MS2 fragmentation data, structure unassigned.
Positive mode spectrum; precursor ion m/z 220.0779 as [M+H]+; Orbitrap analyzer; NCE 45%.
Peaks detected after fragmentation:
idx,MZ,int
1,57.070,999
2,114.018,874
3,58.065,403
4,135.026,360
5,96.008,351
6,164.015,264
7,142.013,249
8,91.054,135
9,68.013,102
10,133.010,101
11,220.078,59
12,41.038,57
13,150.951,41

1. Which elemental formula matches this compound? C9H11F2NO3
2. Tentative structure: n1c(C(C)(C)C)oc(C(=O)O)c1C(F)F
